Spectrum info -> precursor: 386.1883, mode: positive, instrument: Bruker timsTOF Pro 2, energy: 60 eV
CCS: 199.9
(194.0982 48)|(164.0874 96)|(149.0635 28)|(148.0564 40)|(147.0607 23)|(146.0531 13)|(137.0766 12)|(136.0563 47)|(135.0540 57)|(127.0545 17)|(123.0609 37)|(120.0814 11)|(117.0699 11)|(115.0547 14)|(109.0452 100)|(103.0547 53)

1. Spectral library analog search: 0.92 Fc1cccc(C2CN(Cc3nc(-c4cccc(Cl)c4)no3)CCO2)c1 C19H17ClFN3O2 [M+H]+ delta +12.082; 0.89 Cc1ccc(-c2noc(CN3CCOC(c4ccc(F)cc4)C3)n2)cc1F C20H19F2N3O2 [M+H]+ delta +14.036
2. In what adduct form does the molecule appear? [M+H]+
3. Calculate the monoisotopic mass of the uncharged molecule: 385.1802
4. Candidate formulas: C21H24FN3O3 (+2.2 ppm), C16H24F5N3O2 (+5.6 ppm), C11H28FN9OS2 (-8.3 ppm), C9H21F6N9O (+9.6 ppm); 74 CHNOPSFCl formulas within 10 ppm
5. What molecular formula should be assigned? C21H24FN3O3
6. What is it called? 2-{2-[2-(3-fluorophenyl)morpholin-4-yl]acetamido}-N-methyl-2-phenylacetamide
7. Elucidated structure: CNC(=O)C(NC(=O)CN1CCOC(c2cccc(F)c2)C1)c1ccccc1
